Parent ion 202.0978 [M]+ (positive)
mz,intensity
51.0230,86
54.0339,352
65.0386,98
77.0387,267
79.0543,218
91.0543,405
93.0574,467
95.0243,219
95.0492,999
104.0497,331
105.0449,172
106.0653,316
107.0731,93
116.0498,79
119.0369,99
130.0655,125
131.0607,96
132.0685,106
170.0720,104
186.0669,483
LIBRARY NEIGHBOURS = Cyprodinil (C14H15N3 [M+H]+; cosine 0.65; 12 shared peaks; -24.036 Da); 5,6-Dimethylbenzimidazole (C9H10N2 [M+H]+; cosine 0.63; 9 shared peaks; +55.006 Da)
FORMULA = C11H12N3O+
PRECURSOR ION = C11H12N3O+
FRAGMENTS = 186.0669 C10H8N3O+, 170.0720 C10H8N3+, 95.0243 C4H3N2O+, 79.0543 C6H7+, 77.0387 C6H5+
DIAGNOSTIC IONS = 77.0387 = phenyl
SMILES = COc1cc(N)cn[n+]1-c1ccccc1
NAME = amezinium
INSTRUMENT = Orbitrap ID-X
COLLISION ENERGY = NCE 60
